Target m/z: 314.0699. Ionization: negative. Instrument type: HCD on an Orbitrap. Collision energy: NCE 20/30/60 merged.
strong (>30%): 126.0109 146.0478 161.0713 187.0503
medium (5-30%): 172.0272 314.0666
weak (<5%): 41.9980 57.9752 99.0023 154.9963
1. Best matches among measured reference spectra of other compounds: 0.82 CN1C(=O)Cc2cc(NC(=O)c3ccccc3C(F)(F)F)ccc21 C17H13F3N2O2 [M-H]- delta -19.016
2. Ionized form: [M-H]-
3. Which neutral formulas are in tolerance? C16H14ClN3O2 (-0.9 ppm), C13H17NO6S (-1.5 ppm), C14H18FNO2S2 (+2.8 ppm), C11H17ClF3N3S (-3.8 ppm), C12H15FN3O4P (-3.9 ppm); 24 CHNOPSFCl formulas within 5 ppm
4. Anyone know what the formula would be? C16H14ClN3O2
5. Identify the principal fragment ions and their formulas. 161.0713 C9H9N2O-, 126.0109 C6H5ClN-, 41.9980 CNO-
6. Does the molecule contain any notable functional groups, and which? lactam, urea, benzene ring, aryl chloride
7. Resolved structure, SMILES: CN1C(=O)Cc2cc(NC(=O)Nc3cccc(Cl)c3)ccc21
